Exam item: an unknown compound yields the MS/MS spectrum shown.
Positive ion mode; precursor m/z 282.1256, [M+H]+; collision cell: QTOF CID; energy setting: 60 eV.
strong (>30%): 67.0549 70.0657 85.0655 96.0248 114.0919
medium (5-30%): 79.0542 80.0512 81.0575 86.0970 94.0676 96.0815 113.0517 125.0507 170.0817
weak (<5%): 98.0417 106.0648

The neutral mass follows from [M+H]+ as 282.1256 - 1.0073 = 281.1183 Da.
Within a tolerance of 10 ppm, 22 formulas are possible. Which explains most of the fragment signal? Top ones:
C13H16FN3O3 +2.7 ppm, 100%
C11H21FNO4P -3.2 ppm, 91%
C13H19N3O2S -5.2 ppm, 93%
C7H17FN7O2P +6.4 ppm, 100%
C8H19N5O4S +9.1 ppm, 93%
Parsimony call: C13H16FN3O3 (+2.7 ppm, RDBE 7) beats C7H17FN7O2P, which covers the fragments equally but needs more heteroatom kinds.
Which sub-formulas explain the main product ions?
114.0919 C6H12NO+, loss of C7H5FN2O2
96.0248 C5H3FN+, loss of C8H14N2O3
85.0655 C5H9O+, loss of C8H8FN3O2
70.0657 C4H8N+, loss of C9H9FN2O3
67.0549 C5H7+, loss of C8H10FN3O3
Explained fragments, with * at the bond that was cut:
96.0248 *c1ccc(F)cn1
85.0655 *CCCCC(*)O
Taken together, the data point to C(C(=O)Nc1ccc(F)cn1)N1CCCCC(O)C1=O (C13H16FN3O3).
